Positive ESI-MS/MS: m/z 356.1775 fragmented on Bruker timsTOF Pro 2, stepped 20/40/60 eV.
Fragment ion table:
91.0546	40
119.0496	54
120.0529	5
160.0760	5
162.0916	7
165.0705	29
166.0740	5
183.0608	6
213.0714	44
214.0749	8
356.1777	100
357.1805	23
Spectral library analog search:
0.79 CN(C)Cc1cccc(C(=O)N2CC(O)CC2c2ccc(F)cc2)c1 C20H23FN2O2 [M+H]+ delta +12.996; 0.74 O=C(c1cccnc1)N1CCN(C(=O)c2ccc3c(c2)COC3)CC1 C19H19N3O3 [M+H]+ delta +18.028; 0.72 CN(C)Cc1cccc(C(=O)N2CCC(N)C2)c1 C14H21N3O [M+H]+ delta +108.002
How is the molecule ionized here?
[M+H]+
Deduce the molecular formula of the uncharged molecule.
C20H22FN3O2
Which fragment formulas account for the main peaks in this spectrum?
165.0705 C10H10FO+, 162.0916 C10H12NO+, 160.0760 C10H10NO+, 119.0496 C8H7O+, 91.0546 C7H7+
Which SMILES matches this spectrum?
CN(C)Cc1cccc(C(=O)N2CCNC(=O)C2c2ccccc2F)c1
